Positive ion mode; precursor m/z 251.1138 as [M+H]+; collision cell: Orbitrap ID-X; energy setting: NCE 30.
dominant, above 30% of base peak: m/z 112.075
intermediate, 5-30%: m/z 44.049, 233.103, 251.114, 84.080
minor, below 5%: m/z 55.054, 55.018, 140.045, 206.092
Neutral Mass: 250.1066
Formula: C11H14N4O3
Fragments: 233.103 C11H13N4O2+, 112.075 C6H10NO+, 84.080 C5H10N+, 44.049 C2H6N+
Groups: amide; lactam; pyrimidine
Smiles: C1(=O)C(CNC(=O)c2cc(=O)[nH]cn2)CCN1C
